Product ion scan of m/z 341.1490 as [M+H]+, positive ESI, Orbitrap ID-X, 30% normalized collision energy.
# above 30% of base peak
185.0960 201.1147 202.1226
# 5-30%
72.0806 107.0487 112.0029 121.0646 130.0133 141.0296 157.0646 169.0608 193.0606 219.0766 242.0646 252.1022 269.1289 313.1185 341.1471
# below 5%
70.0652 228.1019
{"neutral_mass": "340.1423", "candidate_formulas": "C19H20N2O4 (-1.7 ppm), C14H20F4N2O3 (+2.1 ppm), C19H26ClFS (-3.1 ppm), C10H19F3N8S (+3.5 ppm), C9H21ClF4N6O (+4.6 ppm); 30 CHNOPSFCl formulas within 5 ppm", "formula": "C19H20N2O4", "smiles": "CCOc1nc(C(=O)N2CCCC3(C=Cc4ccccc4O3)C2)co1"}
